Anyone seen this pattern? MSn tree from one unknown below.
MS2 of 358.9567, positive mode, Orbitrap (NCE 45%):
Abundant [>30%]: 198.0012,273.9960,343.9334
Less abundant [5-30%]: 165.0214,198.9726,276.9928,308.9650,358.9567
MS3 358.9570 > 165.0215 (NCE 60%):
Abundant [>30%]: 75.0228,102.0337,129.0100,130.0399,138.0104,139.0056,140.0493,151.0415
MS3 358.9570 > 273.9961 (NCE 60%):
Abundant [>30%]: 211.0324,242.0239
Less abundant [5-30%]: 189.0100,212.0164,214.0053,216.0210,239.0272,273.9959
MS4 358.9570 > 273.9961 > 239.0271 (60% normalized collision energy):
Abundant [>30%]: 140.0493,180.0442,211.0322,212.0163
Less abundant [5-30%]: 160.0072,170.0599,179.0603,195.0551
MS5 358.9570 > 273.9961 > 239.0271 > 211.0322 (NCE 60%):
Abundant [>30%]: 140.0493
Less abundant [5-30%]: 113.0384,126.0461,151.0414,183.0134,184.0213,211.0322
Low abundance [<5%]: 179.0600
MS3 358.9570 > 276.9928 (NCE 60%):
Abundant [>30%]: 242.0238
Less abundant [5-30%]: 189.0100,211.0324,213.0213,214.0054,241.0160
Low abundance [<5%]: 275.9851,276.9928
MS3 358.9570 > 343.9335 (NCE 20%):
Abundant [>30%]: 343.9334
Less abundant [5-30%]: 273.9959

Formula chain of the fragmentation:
C14H10Cl3N2OS+ -(CH3Cl2)-> C13H7ClN2OS+ -(Cl)-> C13H7N2OS+ -(CO)-> C12H7N2S+
C14H10Cl3N2OS+ -(CH3ClS)-> C13H7Cl2N2O+
C14H10Cl3N2OS+ -(CH3)-> C13H7Cl3N2OS+
ADDUCT	[M+H]+
FORMULA	C14H9Cl3N2OS
CLASS	Ethers
NAME	Triclabendazole
SMILES	CSc1nc2cc(Oc3cccc(Cl)c3Cl)c(Cl)cc2[nH]1
